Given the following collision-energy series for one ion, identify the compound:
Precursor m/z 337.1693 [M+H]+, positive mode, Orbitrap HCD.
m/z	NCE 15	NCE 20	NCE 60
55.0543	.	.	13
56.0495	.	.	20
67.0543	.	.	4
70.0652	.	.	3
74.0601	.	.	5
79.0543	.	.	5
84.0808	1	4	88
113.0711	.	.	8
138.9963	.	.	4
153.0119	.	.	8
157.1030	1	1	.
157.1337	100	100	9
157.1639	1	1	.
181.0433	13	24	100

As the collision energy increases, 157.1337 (C8H17N2O+) gives way to 181.0433 (C8H9N2OS+) as the dominant ion.
Which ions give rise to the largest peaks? 181.0433 C8H9N2OS+, 157.1337 C8H17N2O+, 84.0808 C5H10N+, 56.0495 C3H6N+, 55.0543 C4H7+. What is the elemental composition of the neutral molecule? C16H24N4O2S. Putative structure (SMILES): CC(=O)N(C)C1CCN(C(=O)Nc2nc3c(s2)CCCC3)CC1.
